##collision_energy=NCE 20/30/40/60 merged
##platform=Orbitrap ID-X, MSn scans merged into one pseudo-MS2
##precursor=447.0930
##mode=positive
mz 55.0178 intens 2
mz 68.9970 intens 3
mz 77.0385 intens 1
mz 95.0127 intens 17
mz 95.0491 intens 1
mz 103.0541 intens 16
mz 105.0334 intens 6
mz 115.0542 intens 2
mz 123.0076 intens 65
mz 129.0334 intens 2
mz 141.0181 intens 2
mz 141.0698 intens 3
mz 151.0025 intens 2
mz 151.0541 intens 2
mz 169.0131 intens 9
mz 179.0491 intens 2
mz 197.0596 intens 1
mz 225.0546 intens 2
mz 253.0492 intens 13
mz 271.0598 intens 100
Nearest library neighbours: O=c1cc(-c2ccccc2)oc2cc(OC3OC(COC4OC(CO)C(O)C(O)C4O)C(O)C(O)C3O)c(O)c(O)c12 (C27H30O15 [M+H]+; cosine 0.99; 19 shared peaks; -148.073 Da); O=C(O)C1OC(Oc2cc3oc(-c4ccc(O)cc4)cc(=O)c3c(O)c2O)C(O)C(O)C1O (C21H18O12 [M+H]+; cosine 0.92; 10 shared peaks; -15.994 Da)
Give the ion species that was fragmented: [M+H]+
Chemical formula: C21H18O11
What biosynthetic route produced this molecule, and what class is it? Shikimates and Phenylpropanoids > Flavonoids
Functional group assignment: carboxylic acid, phenol, alcohol, glycoside, benzene ring
Assigned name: Baicalin
What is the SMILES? O=C(O)C1OC(Oc2cc3oc(-c4ccccc4)cc(=O)c3c(O)c2O)C(O)C(O)C1O
What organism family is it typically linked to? Lamiaceae
